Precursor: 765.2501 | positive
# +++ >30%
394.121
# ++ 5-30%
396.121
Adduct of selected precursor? [2M+Na]+
Which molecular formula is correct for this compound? C16H22FN3O4S
Instrument: Bruker timsTOF Pro 2
Collision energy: 20/40/60 eV combined
CCS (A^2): 269.2
